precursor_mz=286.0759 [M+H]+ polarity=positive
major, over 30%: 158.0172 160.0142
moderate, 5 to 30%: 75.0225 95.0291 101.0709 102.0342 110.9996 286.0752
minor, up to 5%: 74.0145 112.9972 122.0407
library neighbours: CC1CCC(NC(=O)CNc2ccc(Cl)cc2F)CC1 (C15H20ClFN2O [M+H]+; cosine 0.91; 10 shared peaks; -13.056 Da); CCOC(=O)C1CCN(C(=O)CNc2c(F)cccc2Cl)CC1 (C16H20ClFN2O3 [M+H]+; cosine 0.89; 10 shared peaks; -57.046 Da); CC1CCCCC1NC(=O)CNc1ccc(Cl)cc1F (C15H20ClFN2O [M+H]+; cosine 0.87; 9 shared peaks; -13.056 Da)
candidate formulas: C12H13ClFN3O2 (+2.1 ppm), C11H13FN3O3P (+2.7 ppm), C7H14Cl2FN7 (+5.1 ppm), C14H12N3O2P (+6.7 ppm); 34 CHNOPSFCl formulas within 10 ppm
formula: C12H13ClFN3O2
precursor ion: C12H14ClFN3O2+
fragments: 158.0172 C7H6ClFN+, 110.9996 C6H4Cl+, 101.0709 C4H9N2O+
rdbe: 7
smiles: c1cc(F)c(NCC(=O)N2CCNC(=O)C2)c(Cl)c1
instrument: Bruker timsTOF Pro 2
collision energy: 20/40/60 eV combined
ccs: 163.0
